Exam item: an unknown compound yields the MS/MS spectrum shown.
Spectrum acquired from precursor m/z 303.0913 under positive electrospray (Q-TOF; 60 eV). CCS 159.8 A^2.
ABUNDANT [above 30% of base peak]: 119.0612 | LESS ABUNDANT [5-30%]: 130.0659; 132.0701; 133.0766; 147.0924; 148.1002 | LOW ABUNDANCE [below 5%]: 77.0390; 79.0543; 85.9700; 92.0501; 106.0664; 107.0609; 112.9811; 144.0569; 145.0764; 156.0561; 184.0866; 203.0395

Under [M+H]+, neutral M equals 303.0913 - 1.0073 = 302.0840 Da.
The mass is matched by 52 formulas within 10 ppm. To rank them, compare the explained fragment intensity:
C14H14N4O2S +0.9 ppm, 100%
C12H16FN2O4P +2.8 ppm, 100%
C12H19N2O3PS -4.6 ppm, 100%
Tied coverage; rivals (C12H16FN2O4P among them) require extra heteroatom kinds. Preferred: C14H14N4O2S, +0.9 ppm, RDBE 10.
Explained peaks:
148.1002 C9H12N2+, loss of C5H3N2O2S
147.0924 C9H11N2+, loss of C5H4N2O2S
133.0766 C8H9N2+, loss of C6H6N2O2S
130.0659 C9H8N+, loss of C5H7N3O2S
119.0612 C7H7N2+, loss of C7H8N2O2S
Fragment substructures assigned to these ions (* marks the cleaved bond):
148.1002 *N1CCCN(*)c2ccccc21
147.0924 *N1CCCN(*)c2ccccc21
Spectrum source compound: CC(=O)N1CCCN(C(=O)c2cnsn2)c2ccccc21, C14H14N4O2S.
